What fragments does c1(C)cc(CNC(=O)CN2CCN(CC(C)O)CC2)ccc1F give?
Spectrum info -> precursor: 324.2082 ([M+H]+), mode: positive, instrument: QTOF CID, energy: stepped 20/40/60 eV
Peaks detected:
big peaks: [157.134 [C8H17N2O+] 324.209 [C17H27FN3O2+]]
mid-size peaks: [70.065 [C4H8N+] 97.076 [C5H9N2+] 98.084 [C5H10N2+] 100.076 [C5H10NO+] 114.092 [C6H12NO+] 123.061 [C8H8F+]]
CCS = 180.1
